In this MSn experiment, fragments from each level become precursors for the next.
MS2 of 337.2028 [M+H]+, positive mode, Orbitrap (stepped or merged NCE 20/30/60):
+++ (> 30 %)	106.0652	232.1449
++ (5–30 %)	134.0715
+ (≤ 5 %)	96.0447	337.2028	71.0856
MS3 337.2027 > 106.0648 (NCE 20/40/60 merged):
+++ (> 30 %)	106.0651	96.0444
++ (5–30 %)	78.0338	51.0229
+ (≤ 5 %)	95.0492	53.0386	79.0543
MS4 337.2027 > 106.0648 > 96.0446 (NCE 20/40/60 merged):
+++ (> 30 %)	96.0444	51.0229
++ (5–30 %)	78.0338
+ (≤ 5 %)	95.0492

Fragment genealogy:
C20H25N4O+ -(C13H17N3O)-> C7H8N+
Candidate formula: C20H24N4O. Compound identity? 2-ethyl-N-{1-[2-(pyridin-2-yl)ethyl]-1H-1,3-benzodiazol-2-yl}butanamide. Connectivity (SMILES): CCC(CC)C(=O)Nc1nc2ccccc2n1CCc1ccccn1.
